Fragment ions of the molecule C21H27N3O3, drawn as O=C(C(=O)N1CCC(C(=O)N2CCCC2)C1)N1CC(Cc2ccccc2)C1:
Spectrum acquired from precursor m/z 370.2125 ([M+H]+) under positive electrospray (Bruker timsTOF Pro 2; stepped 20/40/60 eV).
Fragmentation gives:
91.0550[138] C7H7+
98.0608[174] C5H8NO+
129.0710[114] C10H9+
131.0867[213] C10H11+
195.1140[179] C10H15N2O2+
342.2190[69] C20H28N3O2+
370.2130[999] C21H28N3O3+
CCS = 193.5
